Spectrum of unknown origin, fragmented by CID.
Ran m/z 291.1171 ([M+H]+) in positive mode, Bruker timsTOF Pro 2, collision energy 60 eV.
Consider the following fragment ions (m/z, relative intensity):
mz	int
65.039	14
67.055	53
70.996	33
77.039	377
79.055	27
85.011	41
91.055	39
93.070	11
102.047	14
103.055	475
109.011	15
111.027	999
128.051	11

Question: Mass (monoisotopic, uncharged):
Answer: 290.1089
Question: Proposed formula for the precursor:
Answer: C15H19N2O2S+
Question: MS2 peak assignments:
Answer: 111.027 C6H7S+, 103.055 C8H7+, 91.055 C7H7+, 85.011 C4H5S+, 77.039 C6H5+
Question: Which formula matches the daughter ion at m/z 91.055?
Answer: C7H7+
Question: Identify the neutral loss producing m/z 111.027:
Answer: C9H12N2O2
Question: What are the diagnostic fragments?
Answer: 91.055 = benzyl/tropylium, 77.039 = phenyl
Question: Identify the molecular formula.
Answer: C15H18N2O2S
Question: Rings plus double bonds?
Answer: 8
Question: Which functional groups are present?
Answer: alcohol; urea; benzene ring; thiophene
Question: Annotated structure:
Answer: Cc1ccsc1CNC(=O)NC(CO)c1ccccc1
